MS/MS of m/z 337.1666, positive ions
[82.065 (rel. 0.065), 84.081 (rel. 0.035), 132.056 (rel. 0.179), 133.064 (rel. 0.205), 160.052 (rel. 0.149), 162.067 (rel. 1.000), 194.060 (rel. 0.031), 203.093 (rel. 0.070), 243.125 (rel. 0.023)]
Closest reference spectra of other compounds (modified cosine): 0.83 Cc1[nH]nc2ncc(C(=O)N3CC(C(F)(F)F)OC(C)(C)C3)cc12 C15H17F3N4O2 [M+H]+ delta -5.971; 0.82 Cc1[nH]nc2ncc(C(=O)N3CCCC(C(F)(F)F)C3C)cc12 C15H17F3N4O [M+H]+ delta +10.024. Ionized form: [M+H]+. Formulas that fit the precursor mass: C12H20N10S (0.0 ppm), C19H20N4O2 (+2.1 ppm), C11H25ClN8S (-5.4 ppm), C13H24F4O5 (+9.9 ppm); 44 CHNOPSFCl formulas within 10 ppm. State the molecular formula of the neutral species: C19H20N4O2. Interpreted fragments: 162.067 C8H8N3O+; 133.064 C9H9O+; 132.056 C7H6N3+. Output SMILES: Cc1[nH]nc2ncc(C(=O)N3CCC(Oc4ccccc4)CC3)cc12. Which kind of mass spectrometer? Bruker timsTOF Pro 2. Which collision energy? 40 eV. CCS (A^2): 190.8.
